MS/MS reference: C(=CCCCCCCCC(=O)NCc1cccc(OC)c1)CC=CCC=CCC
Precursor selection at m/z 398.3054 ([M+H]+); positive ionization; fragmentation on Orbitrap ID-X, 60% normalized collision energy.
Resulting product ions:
67.0539 80
79.0540 36
81.0693 56
91.0538 200
95.0486 47
121.0642 999
